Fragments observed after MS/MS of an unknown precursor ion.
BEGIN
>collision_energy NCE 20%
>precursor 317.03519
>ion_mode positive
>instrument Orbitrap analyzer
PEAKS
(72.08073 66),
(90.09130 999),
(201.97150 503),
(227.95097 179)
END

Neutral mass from [M+H]+: 317.03519 - 1.0073 = 316.0279 Da.
48 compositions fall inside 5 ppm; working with C8H11F3N4O2S2 (+1.1 ppm; RDBE 4).
Annotated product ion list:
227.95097 C4HF3N3OS2+, loss of C4H11NO
201.97150 C3H3F3N3S2+, loss of C5H9NO2
90.09130 C4H12NO+, loss of C4F3N3OS2
72.08073 C4H10N+, loss of C4H2F3N3O2S2
Compound: CC(CO)CNC(=O)Nc1nnc(SC(F)(F)F)s1; Formula: C8H11F3N4O2S2
Why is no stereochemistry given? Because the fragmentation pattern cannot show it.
